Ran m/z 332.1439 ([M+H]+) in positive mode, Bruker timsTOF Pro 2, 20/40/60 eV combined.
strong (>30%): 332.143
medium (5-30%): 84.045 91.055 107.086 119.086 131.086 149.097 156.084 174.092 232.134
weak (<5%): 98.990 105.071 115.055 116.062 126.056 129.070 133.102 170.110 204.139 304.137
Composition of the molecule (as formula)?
C17H21N3O2S
SMILES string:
Cc1ccc(C)c(C2CN(C(=O)c3snnc3C)C(C)CO2)c1
